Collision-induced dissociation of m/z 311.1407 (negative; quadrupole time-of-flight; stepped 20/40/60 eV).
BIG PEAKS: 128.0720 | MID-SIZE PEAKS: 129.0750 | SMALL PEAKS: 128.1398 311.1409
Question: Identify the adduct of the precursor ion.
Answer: [M-H]-
Question: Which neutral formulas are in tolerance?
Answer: C11H20N8OS (-0.3 ppm), C18H20N2O3 (+1.9 ppm), C14H24F3O2P (+4.4 ppm), C9H25N6O2PS (-5.6 ppm); 37 CHNOPSFCl formulas within 10 ppm
Question: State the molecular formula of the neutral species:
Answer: C18H20N2O3
Question: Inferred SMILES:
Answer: O=C(O)C1CCCN(C(=O)NCc2ccc3ccccc3c2)C1
Question: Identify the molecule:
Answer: (3R)-1-{[(naphthalen-2-yl)methyl]carbamoyl}piperidine-3-carboxylic acid
